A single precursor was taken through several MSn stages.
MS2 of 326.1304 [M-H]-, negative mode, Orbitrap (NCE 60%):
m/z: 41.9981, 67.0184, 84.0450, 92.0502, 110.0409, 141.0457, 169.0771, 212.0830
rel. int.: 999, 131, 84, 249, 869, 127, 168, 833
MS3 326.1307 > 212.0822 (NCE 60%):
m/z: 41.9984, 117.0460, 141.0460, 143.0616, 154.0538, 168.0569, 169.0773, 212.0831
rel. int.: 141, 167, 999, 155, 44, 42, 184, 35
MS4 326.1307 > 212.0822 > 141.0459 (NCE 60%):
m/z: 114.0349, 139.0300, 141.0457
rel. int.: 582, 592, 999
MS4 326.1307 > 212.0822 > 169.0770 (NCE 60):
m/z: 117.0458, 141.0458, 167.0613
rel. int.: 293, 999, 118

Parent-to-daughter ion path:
C18H17FN3O2- -(C6H7FO)-> C12H10N3O- -(C3H5NO)-> C9H5N2-
C18H17FN3O2- -(C6H7FO)-> C12H10N3O- -(CHNO)-> C11H9N2-
formula: C18H18FN3O2
smiles: C(=O)(Nc1cccc(F)c1)NC1CCCN(c2ccccc2)C1=O
